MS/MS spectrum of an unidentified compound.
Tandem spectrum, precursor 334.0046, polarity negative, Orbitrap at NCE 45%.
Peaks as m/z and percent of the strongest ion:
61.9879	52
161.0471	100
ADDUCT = [M-H]-
FORMULA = C16H11Cl2NO3
GROUPS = imide, benzene ring, aryl chloride
SMILES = O=C1CCC(=O)N1c1ccc(Oc2ccc(Cl)cc2Cl)cc1
NAME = 1-[4-(2,4-dichlorophenoxy)phenyl]pyrrolidine-2,5-dione
